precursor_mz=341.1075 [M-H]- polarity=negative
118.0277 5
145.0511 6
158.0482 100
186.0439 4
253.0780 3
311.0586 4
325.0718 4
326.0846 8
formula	C17H18N4O2S
smiles	COc1ccc(-c2n[nH]cc2C(=O)NC(C)c2csc(C)n2)cc1
instrument	Bruker timsTOF Pro 2
collision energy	40 eV
ccs	189.7
